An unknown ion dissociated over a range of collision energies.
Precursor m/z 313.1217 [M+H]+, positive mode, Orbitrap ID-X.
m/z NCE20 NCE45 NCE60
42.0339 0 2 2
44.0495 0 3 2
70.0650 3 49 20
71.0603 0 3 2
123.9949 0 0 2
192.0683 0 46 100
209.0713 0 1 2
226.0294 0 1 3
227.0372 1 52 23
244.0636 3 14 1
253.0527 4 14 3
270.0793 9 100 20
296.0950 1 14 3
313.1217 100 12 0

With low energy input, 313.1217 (C17H18ClN4+) is the prominent product ion; with high energy input, 192.0683 (C13H8N2+) is.
Question: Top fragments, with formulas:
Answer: 296.0950 C17H15ClN3+; 270.0793 C15H13ClN3+; 253.0527 C15H10ClN2+; 244.0636 C13H11ClN3+; 227.0372 C13H8ClN2+; 192.0683 C13H8N2+; 70.0650 C4H8N+
Question: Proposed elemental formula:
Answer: C17H17ClN4
Question: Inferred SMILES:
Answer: Clc1ccc2c(c1)N=C(N1CCNCC1)c1ccccc1N2
Question: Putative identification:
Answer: N-Desmethylclozapine
